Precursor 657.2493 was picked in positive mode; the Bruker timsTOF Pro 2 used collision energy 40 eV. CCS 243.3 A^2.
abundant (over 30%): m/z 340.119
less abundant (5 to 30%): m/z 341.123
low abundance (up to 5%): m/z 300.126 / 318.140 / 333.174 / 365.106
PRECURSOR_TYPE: [2M+Na]+
Composition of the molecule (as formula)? C14H23NO5S
Precursor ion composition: C28H46N2NaO10S2+
What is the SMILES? C1(C(CNC(=O)C2CCCS2(=O)=O)C(=O)O)CCCCC1
Compound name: 2-cyclohexyl-3-[(1,1-dioxo-1lambda6-thiolan-2-yl)formamido]propanoic acid
